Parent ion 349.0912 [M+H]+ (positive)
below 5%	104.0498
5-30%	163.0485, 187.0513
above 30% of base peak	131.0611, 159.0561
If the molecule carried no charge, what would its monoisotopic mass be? 348.0834
Formulas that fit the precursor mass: C16H11F3N4O2 (+1.5 ppm), C8H18F2N6O3S2 (-3.1 ppm), C10H16N6O6S (-3.7 ppm), C11H22FO7PS (+9.0 ppm); 114 CHNOPSFCl formulas within 10 ppm
Formula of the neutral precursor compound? C16H11F3N4O2
Neutral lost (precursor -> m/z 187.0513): C6H5F3N2
Resolved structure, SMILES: c1nc2ccccc2n(CC(=O)Nc2cc(C(F)(F)F)ccn2)c1=O
Which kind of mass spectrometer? Bruker timsTOF Pro 2
Energy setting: 40 eV
Collision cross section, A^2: 175.6
